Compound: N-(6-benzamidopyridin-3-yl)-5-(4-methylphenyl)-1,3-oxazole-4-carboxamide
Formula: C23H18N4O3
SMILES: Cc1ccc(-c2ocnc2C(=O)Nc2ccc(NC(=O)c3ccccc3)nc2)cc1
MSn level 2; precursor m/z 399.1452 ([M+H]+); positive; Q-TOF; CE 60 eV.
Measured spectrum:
peak_mz: 77.040 103.055 105.035 119.050 130.066 143.073 144.082 158.061 172.077 186.031 195.093 206.077 207.081 221.096 222.071 223.087 235.075 249.091 250.098 278.093
Intensity: 0.83 0.48 1.00 0.33 0.79 0.11 0.13 0.21 0.15 0.26 0.21 0.14 0.23 0.12 0.14 0.22 0.25 0.35 0.23 0.18
ann: [C6H5+] - [C7H5O+] - [C9H8N+] [C10H9N+] [C10H10N+] [C10H8NO+] - [C9H4N3O2+] - - - - - - - - [C15H12N3O+] [C16H12N3O2+]
